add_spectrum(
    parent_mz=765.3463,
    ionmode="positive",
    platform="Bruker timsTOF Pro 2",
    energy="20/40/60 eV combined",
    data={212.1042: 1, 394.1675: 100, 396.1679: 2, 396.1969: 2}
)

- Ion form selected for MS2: [2M+Na]+
- From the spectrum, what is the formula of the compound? C19H25N5OS
- Annotated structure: Cc1nsc(N2CCN(C(C(=O)N3CCCC3)c3ccccc3)CC2)n1
